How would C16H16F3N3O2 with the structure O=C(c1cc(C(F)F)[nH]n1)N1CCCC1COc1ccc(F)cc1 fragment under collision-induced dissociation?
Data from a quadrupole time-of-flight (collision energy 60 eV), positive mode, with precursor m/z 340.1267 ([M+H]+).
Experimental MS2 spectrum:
{"peakList": [[69.0141, 19], [77.0029, 10], [84.0814, 26, "C5H10N+"], [95.0301, 2], [97.0089, 51], [125.0149, 34, "C5H2FN2O+"], [145.0211, 100, "C5H3F2N2O+"]]}
